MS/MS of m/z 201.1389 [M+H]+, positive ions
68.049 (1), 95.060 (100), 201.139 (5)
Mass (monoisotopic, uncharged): 200.1313
Anyone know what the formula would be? C13H16N2
Top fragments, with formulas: 95.060 C5H7N2+
Predicted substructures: benzene ring; imidazole
Give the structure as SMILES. Cc1cccc(C(C)c2cnc[nH]2)c1C
Instrument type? Orbitrap ID-X
Collision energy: NCE 30%
